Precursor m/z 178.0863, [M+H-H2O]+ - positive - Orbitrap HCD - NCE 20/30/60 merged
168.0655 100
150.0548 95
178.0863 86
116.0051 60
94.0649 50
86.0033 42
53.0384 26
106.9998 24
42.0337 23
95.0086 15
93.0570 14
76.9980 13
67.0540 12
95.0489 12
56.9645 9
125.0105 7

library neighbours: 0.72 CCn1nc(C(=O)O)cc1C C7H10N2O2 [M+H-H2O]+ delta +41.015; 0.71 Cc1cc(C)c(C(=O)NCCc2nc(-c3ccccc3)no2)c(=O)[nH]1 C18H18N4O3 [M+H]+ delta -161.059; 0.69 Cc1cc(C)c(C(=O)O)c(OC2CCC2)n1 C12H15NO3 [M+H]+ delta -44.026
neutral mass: 195.0895
formula: C10H13NO3
fragments: 150.0548 C8H8NO2+; 94.0649 C6H8N+; 93.0570 C6H7N+
groups: carboxylic acid; pyridine
smiles: CCn1c(C)cc(C)c(C(=O)O)c1=O
